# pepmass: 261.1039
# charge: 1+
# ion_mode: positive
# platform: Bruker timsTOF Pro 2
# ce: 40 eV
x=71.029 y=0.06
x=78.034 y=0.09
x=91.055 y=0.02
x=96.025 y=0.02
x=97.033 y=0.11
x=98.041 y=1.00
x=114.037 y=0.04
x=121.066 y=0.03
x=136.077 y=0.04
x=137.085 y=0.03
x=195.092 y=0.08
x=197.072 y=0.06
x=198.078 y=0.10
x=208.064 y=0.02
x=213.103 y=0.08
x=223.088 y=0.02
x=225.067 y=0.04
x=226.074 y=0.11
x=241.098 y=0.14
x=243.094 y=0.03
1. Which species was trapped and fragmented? [M+H]+
2. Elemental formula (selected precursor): C14H14FN2O2+
3. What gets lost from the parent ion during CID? FH (hydrogen fluoride) to 241.098
4. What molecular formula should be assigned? C14H13FN2O2
5. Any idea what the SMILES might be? Cc1ccc(NC(=O)c2ccncc2F)c(C)c1O
